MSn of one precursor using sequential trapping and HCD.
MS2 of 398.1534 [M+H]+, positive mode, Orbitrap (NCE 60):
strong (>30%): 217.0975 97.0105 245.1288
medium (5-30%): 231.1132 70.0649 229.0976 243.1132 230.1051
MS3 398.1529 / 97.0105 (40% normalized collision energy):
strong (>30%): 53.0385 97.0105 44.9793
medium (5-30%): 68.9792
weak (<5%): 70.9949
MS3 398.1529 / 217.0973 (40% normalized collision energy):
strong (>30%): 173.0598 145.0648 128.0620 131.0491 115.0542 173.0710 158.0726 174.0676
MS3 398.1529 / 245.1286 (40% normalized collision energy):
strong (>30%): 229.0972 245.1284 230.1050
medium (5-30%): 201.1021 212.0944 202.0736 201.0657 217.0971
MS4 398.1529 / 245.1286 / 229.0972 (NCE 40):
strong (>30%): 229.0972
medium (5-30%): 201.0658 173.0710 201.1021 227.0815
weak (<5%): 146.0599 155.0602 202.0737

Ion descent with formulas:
C21H24N3O3S+, minus C16H19N3O3 gives C5H5S+
C21H24N3O3S+, minus C9H11NOS gives C12H13N2O2+
C21H24N3O3S+, minus C7H7NOS gives C14H17N2O2+, minus CH4 gives C13H13N2O2+
Formula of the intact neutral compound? C21H23N3O3S. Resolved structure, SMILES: COc1ccc(-c2cc3n(n2)CCCN(C(=O)Cc2cccs2)C3)cc1OC.
